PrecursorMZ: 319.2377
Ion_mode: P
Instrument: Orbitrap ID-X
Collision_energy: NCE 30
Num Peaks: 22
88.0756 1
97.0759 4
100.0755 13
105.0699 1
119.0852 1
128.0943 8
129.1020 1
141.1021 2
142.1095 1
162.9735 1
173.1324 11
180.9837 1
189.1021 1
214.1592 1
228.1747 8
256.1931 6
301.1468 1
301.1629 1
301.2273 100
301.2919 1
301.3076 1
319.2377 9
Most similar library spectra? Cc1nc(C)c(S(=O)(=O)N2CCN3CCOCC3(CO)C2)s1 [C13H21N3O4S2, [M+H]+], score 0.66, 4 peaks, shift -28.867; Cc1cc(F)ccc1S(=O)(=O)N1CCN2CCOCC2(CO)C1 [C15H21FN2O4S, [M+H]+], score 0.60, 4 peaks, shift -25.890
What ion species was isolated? [M+H]+
Enter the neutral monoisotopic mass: 318.2307
What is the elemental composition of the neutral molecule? C19H30N2O2
Looking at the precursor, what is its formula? C19H31N2O2+
Fragment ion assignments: 301.2273 C19H29N2O+, 228.1747 C16H22N+, 173.1324 C13H17+, 128.0943 C6H12N2O+, 100.0755 C5H10NO+
Propose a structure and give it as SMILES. OCCN1CCN(CC(O)c2ccc(C3CCCC3)cc2)CC1
